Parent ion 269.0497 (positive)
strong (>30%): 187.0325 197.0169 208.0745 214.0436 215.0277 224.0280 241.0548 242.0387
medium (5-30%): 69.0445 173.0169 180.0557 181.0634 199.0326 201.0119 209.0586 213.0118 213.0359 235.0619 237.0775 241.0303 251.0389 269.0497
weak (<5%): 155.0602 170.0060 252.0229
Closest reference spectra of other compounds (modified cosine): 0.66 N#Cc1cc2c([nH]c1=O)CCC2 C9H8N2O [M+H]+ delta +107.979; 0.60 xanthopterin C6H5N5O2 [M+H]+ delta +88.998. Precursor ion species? [M+H]+. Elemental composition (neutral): C13H8N4OS. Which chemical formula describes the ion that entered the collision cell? C13H9N4OS+. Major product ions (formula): 251.0389 C13H7N4S+, 241.0548 C12H9N4S+, 224.0280 C12H6N3S+, 201.0119 C10H5N2OS+, 173.0169 C9H5N2S+. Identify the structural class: Organoheterocyclic compounds > Benzothiazoles. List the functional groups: lactam; benzene ring; imidazole; thiazole. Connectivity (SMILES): O=C1Nc2ccc3ncsc3c2C1=Cc1cnc[nH]1. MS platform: Orbitrap ID-X. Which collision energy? NCE 60%.
